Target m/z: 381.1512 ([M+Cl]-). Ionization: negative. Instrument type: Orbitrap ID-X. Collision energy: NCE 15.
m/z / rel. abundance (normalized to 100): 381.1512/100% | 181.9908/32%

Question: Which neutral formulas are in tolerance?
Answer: C13H26F4N4S (+1.1 ppm), C18H26N4OS (-2.7 ppm), C10H28ClFN8S (-3.5 ppm); 21 CHNOPSFCl formulas within 5 ppm
Question: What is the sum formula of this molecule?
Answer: C18H26N4OS
